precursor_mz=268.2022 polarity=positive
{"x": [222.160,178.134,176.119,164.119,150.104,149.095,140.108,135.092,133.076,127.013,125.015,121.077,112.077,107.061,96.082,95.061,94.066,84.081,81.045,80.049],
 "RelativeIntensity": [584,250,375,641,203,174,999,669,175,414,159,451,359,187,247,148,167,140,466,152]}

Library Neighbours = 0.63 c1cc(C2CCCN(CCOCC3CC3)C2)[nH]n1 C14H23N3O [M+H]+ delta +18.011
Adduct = [M+H]+
Formula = C14H25N3O2
Fragments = 222.160 C12H20N3O+; 176.119 C10H14N3+; 164.119 C9H14N3+; 140.108 C8H14NO+; 135.092 C8H11N2+; 121.077 C7H9N2+; 112.077 C6H10NO+; 81.045 C4H5N2+
Neutral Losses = C2H6O (ethanol) to 222.160
Smiles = CCOC(CN1CCCC(c2ccn[nH]2)C1)OCC
Instrument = Bruker timsTOF Pro 2
Collision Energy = 40 eV
Ccs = 159.1
